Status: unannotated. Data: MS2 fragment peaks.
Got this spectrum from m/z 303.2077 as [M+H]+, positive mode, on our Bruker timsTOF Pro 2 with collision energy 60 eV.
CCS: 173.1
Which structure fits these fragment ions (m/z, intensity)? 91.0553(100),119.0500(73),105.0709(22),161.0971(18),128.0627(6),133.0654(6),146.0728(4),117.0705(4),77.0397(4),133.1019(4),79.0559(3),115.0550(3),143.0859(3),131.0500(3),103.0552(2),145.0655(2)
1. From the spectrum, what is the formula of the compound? C18H26N2O2
2. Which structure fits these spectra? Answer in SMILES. CNC(=O)C1CCN(Cc2cccc3c2OC(C)(C)C3)CC1
